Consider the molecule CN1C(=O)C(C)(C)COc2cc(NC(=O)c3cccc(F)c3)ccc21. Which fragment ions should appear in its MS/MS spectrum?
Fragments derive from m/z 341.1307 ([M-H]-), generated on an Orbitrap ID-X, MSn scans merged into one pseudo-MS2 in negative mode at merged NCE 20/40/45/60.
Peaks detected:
+++, 30-100%: 175.0146 / 270.0442 / 285.0679 / 341.1314. ++, 5-30%: 41.9984 / 77.0145 / 95.0302 / 132.0091 / 255.0572. +, 0-5%: 50.0035 / 65.9984 / 75.0239 / 76.0192 / 119.0251 / 147.0200 / 159.0200 / 269.0365 / 271.0885.
